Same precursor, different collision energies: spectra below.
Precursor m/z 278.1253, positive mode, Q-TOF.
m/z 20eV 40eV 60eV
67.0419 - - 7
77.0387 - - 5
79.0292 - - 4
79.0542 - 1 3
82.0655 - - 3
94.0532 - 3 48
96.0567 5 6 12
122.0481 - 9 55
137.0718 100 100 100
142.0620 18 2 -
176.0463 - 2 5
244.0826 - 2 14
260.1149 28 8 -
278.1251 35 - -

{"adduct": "[M+H]+", "fragments": "260.1149 C12H14N5O2+; 244.0826 C11H10N5O2+; 142.0620 C5H8N3O2+; 137.0718 C7H9N2O+; 96.0567 C4H6N3+; 94.0532 C5H6N2+", "formula": "C12H15N5O3", "smiles": "CC(C)c1cc(C(=O)Nc2ccn(CC(=O)O)n2)n[nH]1"}
